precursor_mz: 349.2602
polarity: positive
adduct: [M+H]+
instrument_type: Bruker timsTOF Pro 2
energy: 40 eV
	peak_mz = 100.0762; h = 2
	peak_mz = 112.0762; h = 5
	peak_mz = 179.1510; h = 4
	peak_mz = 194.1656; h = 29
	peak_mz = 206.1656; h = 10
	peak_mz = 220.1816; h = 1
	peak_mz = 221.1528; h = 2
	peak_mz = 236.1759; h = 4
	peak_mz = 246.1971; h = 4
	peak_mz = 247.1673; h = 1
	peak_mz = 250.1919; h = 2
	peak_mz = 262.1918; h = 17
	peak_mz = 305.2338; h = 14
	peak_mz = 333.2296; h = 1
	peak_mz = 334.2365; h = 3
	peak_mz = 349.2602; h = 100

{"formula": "C19H32N4O2", "smiles": "CC(C)c1nc(N2CC(O)C(N3CCOCC3)C2)cc(C(C)(C)C)n1"}
